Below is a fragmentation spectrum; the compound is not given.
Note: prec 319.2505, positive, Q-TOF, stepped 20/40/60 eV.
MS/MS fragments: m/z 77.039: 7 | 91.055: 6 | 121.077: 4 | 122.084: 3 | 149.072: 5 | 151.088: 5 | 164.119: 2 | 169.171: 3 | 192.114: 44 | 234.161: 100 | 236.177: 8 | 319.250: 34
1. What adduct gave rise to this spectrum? [M+H]+
2. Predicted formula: C18H30N4O
3. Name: 6-ethyl-3-methyl-N-[2-(piperidin-1-yl)ethyl]-N-propylpyridazine-4-carboxamide
4. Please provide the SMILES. O=C(c1cc(CC)nnc1C)N(CCC)CCN1CCCCC1
